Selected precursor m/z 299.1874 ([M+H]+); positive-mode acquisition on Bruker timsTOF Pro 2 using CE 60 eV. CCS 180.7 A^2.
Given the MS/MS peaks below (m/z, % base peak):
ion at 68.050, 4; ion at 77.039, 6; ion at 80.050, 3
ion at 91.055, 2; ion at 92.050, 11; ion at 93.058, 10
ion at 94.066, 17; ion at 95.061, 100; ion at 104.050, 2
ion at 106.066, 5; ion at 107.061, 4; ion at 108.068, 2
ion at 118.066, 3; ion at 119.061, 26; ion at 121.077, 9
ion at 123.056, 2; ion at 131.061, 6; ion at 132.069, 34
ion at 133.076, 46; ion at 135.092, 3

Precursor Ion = C17H23N4O+
Formula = C17H22N4O
Groups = amide, aniline nitrogen, benzene ring, pyrazole
Smiles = CC(C)C1CN(C(=O)Cc2cnn(C)c2)c2ccccc2N1
